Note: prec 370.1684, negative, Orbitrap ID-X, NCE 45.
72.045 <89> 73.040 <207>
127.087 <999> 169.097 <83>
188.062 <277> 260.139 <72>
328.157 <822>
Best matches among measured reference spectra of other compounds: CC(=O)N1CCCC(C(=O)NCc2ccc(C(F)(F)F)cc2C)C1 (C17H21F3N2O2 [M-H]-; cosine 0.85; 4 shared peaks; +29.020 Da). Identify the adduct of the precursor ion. [M-H]-. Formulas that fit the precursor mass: C19H22FN5O2 (-0.2 ppm), C10H24F2N9O2P (-0.5 ppm), C16H26ClF4N3 (+1.4 ppm), C20H26N3O2P (-1.6 ppm), C16H23F2N5O3 (-3.3 ppm); 28 CHNOPSFCl formulas within 5 ppm. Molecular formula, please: C19H22FN5O2. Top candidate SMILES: CC(=O)NCC(=O)NC1CCN(c2ccc(-c3cccc(F)c3)nn2)CC1.
